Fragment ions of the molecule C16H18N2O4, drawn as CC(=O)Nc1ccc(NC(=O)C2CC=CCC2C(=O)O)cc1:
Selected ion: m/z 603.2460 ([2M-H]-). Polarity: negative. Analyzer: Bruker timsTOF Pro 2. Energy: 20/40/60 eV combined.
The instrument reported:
133.0306 (97), 149.0730 (100), 151.0403 (53), 151.0427 (51), 151.0536 (92), 283.1107 (92), 301.1187 (999)
Ion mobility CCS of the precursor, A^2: 245.0
